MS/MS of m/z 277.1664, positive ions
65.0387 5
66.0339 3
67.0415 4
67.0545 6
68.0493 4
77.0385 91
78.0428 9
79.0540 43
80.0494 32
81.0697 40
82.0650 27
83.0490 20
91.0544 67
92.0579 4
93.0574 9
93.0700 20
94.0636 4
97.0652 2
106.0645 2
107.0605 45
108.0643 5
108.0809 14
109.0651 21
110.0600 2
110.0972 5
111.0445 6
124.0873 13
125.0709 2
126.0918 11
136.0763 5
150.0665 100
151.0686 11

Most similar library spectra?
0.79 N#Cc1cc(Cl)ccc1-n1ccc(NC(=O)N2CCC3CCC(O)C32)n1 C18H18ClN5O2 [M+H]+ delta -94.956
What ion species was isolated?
[M+H]+
Neutral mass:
276.1586
Which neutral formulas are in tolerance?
C14H20N4O2 (+1.8 ppm), C12H25N2O3P (-4.2 ppm), C13H25ClN2O2 (-4.8 ppm), C13H24O6 (+6.6 ppm); 8 CHNOPSFCl formulas within 10 ppm
Molecular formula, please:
C14H20N4O2
Major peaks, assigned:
150.0665 C7H8N3O+, 107.0605 C6H7N2+, 91.0544 C7H7+, 82.0650 C5H8N+, 81.0697 C6H9+, 80.0494 C5H6N+, 79.0540 C6H7+, 77.0385 C6H5+
Putative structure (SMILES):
Cc1cc(NC(=O)N2CCC3CCC(O)C32)nnc1C
Instrument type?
Bruker timsTOF Pro 2
CE:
60 eV
CCS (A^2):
163.1
